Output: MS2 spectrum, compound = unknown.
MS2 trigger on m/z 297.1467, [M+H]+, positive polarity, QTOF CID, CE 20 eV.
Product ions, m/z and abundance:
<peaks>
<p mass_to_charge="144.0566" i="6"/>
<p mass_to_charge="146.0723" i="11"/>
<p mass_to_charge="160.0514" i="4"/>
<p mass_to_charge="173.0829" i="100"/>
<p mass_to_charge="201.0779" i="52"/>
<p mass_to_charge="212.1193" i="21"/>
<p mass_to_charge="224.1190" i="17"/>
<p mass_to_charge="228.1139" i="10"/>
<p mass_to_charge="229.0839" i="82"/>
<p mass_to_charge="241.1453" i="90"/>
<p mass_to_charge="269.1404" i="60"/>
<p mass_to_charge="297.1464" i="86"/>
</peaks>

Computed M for [M+H]+: 297.1467 - 1.0073 = 296.1394
Tolerance 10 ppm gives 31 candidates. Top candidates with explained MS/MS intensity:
C7H18ClFN10 +1.9 ppm, 68%
C15H16N6O +2.9 ppm, 96%
C11H21FN2O6 +3.6 ppm, 63%
C15H24N2S2 +4.5 ppm, 43%
Record: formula C15H16N6O; mass accuracy +2.9 ppm; RDBE 11; chosen by fragment support.
Sub-formulas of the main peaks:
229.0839 C10H9N6O+, loss of C5H8
228.1139 C13H14N3O+, loss of C2H3N3
212.1193 C13H14N3+, loss of C2H3N3O
160.0514 C8H6N3O+, loss of C7H11N3
146.0723 C8H8N3+, loss of C7H9N3O
144.0566 C8H6N3+, loss of C7H11N3O
Parts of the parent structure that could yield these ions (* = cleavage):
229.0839 *n1c(NC(=O)c2c[nH]nn2)nc2ccccc21
228.1139 *C(=O)Nc1nc2ccccc2n1C1CCCC1
160.0514 *C(=O)Nc1nc2ccccc2n1*
The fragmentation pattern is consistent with O=C(Nc1nc2ccccc2n1C1CCCC1)c1c[nH]nn1, formula C15H16N6O.
